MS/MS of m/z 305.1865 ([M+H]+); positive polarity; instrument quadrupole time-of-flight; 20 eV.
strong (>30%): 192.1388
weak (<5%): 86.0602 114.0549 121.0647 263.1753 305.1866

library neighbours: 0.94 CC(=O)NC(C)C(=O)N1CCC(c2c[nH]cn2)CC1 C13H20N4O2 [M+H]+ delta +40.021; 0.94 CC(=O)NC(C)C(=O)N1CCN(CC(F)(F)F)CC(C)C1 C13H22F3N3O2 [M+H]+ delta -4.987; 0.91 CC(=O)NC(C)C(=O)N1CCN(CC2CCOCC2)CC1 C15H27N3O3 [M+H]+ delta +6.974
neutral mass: 304.1787
formula: C17H24N2O3
smiles: COc1ccccc1CC1CCCN1C(=O)C(C)NC(C)=O
